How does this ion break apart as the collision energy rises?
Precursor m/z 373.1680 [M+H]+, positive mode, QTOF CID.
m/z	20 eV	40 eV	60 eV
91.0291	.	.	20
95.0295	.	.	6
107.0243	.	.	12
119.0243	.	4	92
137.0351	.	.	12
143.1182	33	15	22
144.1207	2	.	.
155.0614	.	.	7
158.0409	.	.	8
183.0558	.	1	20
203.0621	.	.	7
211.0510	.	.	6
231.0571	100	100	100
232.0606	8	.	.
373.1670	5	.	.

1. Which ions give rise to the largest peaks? 231.0571 C12H8FN2O2+, 183.0558 C11H7N2O+, 143.1182 C7H15N2O+, 137.0351 C6H5N2O2+, 119.0243 C6H3N2O+, 107.0243 C5H3N2O+, 91.0291 C5H3N2+
2. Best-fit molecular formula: C19H21FN4O3
3. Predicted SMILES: O=C(Nc1ccc(Oc2ccc(F)cc2)nc1)N1CCN2CCOCC2C1
